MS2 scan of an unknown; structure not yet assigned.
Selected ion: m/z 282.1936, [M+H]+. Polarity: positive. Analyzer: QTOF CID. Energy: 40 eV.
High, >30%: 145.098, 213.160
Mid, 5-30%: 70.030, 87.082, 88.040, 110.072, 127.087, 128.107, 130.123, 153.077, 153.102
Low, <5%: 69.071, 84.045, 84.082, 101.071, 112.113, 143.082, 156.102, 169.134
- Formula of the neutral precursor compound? C13H23N5O2
- Can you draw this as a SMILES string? CCC1(C)CN(C(=O)NC(C)Cn2cncn2)CCO1
